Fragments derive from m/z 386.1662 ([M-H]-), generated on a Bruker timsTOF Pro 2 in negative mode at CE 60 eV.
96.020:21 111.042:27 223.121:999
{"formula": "C19H25N5O2S", "smiles": "Cc1cc(C)cc(-c2nnc(NC(=O)N3CCC4OCCN(C)C4C3)s2)c1", "name": "N-[5-(3,5-dimethylphenyl)-1,3,4-thiadiazol-2-yl]-4-methyl-octahydro-2H-pyrido[4,3-b][1,4]oxazine-6-carboxamide"}
